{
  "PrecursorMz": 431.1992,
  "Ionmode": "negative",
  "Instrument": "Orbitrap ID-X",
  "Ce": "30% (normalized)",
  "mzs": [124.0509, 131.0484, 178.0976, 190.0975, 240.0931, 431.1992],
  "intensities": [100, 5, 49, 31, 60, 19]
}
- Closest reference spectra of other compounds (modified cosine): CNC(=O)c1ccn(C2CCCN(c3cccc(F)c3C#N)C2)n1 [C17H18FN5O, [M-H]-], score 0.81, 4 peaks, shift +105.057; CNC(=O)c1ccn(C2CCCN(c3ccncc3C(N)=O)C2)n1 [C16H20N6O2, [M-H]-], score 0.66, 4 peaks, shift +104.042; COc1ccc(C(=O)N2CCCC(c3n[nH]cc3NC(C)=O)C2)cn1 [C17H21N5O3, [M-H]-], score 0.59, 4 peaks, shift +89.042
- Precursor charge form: [M-H]-
- Provide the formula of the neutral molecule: C24H25FN6O
- Annotate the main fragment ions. 240.0931 C14H11FN3-
- RDB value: 15
- Identify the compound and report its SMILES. CN(c1nccc(=O)[nH]1)C1CCN(c2nc3ccccc3n2Cc2ccc(F)cc2)CC1
- Structure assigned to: Mizolastine
